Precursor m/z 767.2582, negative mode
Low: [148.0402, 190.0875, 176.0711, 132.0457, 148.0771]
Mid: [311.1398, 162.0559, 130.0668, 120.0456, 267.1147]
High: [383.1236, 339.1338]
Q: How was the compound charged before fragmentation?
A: [2M-H]-
Q: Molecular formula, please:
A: C20H20N2O6
Q: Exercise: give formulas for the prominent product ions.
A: 383.1236 C20H19N2O6-; 339.1338 C19H19N2O4-; 311.1398 C18H19N2O3-
Q: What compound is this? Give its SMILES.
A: O(C)c1ccc(CNC(=O)CN2C(=O)C(C)Oc3ccccc32)cc1C(=O)O
Q: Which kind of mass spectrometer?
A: Bruker timsTOF Pro 2
Q: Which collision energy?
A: 20/40/60 eV combined
Q: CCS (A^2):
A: 261.1
